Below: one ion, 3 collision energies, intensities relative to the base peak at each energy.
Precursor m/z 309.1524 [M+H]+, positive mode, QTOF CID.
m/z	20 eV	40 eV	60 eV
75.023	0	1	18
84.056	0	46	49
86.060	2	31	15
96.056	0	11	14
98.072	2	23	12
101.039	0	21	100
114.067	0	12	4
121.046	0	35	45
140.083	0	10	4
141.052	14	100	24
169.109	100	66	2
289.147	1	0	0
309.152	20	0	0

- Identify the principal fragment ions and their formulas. 169.109 C7H13N4O+, 141.052 C8H7F2+, 140.083 C6H10N3O+, 114.067 C4H8N3O+, 98.072 C4H8N3+, 86.060 C4H8NO+, 84.056 C3H6N3+, 75.023 C6H3+
- What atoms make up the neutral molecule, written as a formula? C15H18F2N4O
- Proposed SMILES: CC(c1ccc(F)cc1F)N1CCOC(c2nncn2C)C1
